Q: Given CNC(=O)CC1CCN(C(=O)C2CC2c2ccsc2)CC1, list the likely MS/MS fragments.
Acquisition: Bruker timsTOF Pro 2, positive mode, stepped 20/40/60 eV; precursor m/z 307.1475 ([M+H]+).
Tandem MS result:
<pre>
79.054 <20> "C6H7+"
82.065 <32> "C5H8N+"
123.027 <60> "C7H7S+"
126.092 <59> "C7H12NO+"
133.011 <38> "C8H5S+"
151.022 <88> "C8H7OS+"
157.134 <100> "C8H17N2O+"
307.148 <60> "C16H23N2O2S+"
</pre>
